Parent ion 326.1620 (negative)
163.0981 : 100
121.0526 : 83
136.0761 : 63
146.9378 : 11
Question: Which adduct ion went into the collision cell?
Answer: [M-H]-
Question: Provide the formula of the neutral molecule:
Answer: C17H21N5O2
Question: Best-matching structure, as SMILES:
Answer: c1(C)ccc(OC)c(NC(=O)Nc2cnc(N3CCCC3)nc2)c1
Question: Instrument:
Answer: Orbitrap ID-X
Question: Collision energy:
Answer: NCE 30%
